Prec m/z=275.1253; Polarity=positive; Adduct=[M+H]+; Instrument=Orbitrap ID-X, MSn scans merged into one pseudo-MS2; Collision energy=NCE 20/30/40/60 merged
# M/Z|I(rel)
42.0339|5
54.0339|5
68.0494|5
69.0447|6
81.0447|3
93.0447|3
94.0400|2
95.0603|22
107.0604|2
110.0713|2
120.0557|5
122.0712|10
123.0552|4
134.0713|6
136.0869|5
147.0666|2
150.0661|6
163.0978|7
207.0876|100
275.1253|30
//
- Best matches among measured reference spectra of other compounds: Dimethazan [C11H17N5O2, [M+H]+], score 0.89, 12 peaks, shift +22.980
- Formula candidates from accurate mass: C12H14N6O2 (+0.7 ppm), C12H22N2OS2 (+2.4 ppm), C9H18ClF3N4 (+3.0 ppm), C9H15FN6O3 (-3.4 ppm); 12 CHNOPSFCl formulas within 5 ppm
- Formula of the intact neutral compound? C12H14N6O2
- Fragmentation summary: 207.0876 C9H11N4O2+; 163.0978 C8H11N4+; 95.0603 C5H7N2+; 69.0447 C3H5N2+
- DBE: 9
- Report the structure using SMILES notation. Cn1c(=O)c2c(ncn2CCn2cccn2)n(C)c1=O
